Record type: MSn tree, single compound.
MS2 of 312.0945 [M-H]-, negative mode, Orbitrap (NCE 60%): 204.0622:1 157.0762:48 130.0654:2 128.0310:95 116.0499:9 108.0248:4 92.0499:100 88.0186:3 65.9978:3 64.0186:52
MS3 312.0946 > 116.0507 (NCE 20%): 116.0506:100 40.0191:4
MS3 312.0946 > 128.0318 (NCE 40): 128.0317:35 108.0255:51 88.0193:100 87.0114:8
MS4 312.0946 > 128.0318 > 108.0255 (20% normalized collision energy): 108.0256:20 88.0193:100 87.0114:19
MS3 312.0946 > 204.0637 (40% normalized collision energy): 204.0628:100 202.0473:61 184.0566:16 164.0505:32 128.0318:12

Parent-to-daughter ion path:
C17H12F2N3O- -(C11H8N2O)-> C6H4F2N- -(FH)-> C6H3FN-
From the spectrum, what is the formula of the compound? C17H13F2N3O
Molecule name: N-(3,5-difluorophenyl)-5-methyl-1-phenyl-1H-pyrazole-4-carboxamide
Structure, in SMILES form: Cc1c(C(=O)Nc2cc(F)cc(F)c2)cnn1-c1ccccc1
